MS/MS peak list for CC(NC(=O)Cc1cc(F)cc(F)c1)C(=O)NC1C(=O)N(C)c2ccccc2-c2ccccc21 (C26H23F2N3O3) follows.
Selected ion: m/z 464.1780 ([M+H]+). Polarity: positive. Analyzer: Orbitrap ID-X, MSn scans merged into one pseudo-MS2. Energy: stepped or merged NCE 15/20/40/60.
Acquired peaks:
strong (>30%): 152.0620 194.0965 [C14H12N+] 239.1179 [C15H15N2O+]
medium (5-30%): 153.0698 [C12H9+] 179.0731 [C13H9N+]
weak (<5%): 44.0494 [C2H6N+] 150.0464 163.0542 [C13H7+] 169.0649 178.0652 [C13H8N+] 193.0888 [C14H11N+] 196.0758 [C13H10NO+] 221.1076 [C15H13N2+]
